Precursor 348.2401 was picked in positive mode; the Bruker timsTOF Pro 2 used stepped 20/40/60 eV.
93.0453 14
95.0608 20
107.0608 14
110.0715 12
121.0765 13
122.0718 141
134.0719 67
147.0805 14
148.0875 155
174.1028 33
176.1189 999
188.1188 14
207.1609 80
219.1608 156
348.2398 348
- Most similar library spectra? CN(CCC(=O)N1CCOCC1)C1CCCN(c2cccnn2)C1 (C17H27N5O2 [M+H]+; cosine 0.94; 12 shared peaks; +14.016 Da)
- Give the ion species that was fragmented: [M+H]+
- Based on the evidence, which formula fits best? C18H29N5O2
- What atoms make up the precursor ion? C18H30N5O2+
- Fragment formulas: 219.1608 C12H19N4+; 176.1189 C10H14N3+; 148.0875 C8H10N3+
- Double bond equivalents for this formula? 7
- Inferred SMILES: Cc1ccc(N2CCCC(N(C)CCC(=O)N3CCOCC3)C2)nn1
